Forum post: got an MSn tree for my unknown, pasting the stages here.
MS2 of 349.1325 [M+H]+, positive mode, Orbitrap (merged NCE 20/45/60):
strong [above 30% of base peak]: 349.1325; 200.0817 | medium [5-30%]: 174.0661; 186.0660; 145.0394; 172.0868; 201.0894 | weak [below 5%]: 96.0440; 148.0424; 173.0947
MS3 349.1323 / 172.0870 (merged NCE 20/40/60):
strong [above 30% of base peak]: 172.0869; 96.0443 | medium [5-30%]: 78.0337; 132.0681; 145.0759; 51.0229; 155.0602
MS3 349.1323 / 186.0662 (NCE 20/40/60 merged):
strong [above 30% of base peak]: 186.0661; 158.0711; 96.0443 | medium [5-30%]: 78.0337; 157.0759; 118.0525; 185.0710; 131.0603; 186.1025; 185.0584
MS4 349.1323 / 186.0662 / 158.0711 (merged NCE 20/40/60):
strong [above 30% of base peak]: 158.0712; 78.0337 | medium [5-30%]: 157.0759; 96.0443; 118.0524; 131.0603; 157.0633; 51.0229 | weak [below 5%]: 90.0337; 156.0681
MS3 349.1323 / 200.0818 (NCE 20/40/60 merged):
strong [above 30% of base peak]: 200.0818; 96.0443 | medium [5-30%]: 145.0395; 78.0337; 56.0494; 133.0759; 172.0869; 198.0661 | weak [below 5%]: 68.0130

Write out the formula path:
C16H21N4O3S+, minus C6H11NO3S gives C10H10N3+
C16H21N4O3S+, minus C6H13NO2S gives C10H8N3O+, minus CO gives C9H8N3+
C16H21N4O3S+, minus C5H11NO2S gives C11H10N3O+
FORMULA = C16H20N4O3S
SMILES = C1CC1S(=O)(=O)N(C)CC1CN(c2cc(=O)n3ccccc3n2)C1
NAME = N-methyl-N-[(1-{4-oxo-4H-pyrido[1,2-a]pyrimidin-2-yl}azetidin-3-yl)methyl]cyclopropanesulfonamide
